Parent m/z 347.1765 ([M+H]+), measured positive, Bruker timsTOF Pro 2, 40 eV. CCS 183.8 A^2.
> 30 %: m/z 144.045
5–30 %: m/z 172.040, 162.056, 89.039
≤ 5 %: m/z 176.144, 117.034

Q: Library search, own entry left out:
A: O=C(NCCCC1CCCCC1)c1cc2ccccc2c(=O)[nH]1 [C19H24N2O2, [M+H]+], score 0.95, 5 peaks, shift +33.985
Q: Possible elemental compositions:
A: C11H25ClF2N6O2 (-1.0 ppm), C16H27ClF4O (+1.6 ppm), C22H22N2O2 (+3.2 ppm), C12H28F2N4OS2 (+5.7 ppm), C15H27FN4S2 (+9.0 ppm); 53 CHNOPSFCl formulas within 10 ppm
Q: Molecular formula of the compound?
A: C22H22N2O2
Q: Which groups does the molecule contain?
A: amide, benzene ring, pyridine
Q: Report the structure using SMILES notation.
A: O=C(c1cc2ccccc2c(=O)[nH]1)N1CCCC(c2ccccc2)CC1
Q: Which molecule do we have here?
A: 3-(4-phenylazepane-1-carbonyl)-1,2-dihydroisoquinolin-1-one
